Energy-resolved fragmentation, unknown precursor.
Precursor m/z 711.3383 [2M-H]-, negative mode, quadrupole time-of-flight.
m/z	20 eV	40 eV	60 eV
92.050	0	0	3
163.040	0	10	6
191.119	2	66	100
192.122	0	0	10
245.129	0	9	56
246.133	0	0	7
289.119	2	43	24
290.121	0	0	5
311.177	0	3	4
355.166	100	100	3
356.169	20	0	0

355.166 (C20H23N2O4-) is most intense at low collision energy but is overtaken by 191.119 (C11H15N2O-) at high collision energy.
Fragments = 355.166 C20H23N2O4-, 289.119 C15H17N2O4-, 245.129 C14H17N2O2-, 191.119 C11H15N2O-, 163.040 C9H7O3-
Formula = C20H24N2O4
Smiles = CC(C)CNC(=O)c1ccc(NC(=O)C2C3C=CC(C3)C2C(=O)O)cc1
